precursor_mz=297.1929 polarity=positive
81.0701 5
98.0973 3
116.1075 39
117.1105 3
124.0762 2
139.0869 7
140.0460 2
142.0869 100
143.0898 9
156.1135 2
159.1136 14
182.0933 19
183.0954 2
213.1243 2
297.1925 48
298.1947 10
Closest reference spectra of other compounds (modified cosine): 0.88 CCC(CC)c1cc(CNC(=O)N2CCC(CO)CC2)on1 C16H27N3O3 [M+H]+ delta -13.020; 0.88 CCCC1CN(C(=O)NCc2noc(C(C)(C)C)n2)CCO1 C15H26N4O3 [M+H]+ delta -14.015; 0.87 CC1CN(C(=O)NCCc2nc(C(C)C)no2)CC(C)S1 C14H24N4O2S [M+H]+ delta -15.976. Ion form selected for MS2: [M+H]+. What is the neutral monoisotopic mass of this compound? 296.1848. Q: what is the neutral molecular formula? C14H24N4O3. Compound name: (3S,4S)-3-(hydroxymethyl)-4-methyl-N-{2-[3-(propan-2-yl)-1,2,4-oxadiazol-5-yl]ethyl}pyrrolidine-1-carboxamide. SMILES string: CC(C)c1noc(CCNC(=O)N2CC(C)C(CO)C2)n1. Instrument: Bruker timsTOF Pro 2. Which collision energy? 20 eV. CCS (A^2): 173.3.
